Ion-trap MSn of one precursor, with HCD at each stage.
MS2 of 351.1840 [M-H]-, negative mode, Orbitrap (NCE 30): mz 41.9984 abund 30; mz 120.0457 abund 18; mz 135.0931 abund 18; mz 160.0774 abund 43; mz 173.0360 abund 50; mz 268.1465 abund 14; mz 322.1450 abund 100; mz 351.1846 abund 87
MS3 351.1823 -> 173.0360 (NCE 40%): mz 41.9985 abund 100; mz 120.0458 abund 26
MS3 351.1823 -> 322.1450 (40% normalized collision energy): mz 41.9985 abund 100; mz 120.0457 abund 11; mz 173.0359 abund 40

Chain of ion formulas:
C20H23N4O2- -(C11H18N2)-> C9H5N2O2-
C20H23N4O2- -(C2H5)-> C18H18N4O2-
Q: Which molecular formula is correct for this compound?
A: C20H24N4O2
Q: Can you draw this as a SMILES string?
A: c1ccc(C(=O)NC2CC2)cc1C(=O)NCc1c2c(nn1C)CCCC2
